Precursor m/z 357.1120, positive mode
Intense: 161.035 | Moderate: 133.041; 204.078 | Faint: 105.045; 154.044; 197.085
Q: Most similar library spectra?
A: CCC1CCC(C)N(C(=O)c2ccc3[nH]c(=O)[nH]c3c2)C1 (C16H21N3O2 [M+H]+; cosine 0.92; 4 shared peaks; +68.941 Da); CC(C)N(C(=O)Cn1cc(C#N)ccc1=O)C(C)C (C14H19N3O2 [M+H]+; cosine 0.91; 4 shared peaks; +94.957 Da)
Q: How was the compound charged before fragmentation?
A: [M+H]+
Q: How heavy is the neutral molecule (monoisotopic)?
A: 356.1040
Q: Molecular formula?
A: C18H17ClN4O2
Q: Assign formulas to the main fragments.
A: 204.078 C10H10N3O2+; 161.035 C8H5N2O2+; 105.045 C6H5N2+
Q: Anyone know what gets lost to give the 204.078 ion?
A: C8H8ClN
Q: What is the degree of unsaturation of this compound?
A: 12
Q: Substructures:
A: amide, secondary amine, benzene ring, piperazine, imidazole, aryl chloride
Q: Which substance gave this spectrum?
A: 5-[3-(2-chlorophenyl)piperazine-1-carbonyl]-2,3-dihydro-1H-1,3-benzodiazol-2-one
Q: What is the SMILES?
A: O=C(c1ccc2[nH]c(=O)[nH]c2c1)N1CCNC(c2ccccc2Cl)C1
Q: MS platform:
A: Bruker timsTOF Pro 2
Q: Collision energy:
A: 40 eV
Q: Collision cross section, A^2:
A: 188.3
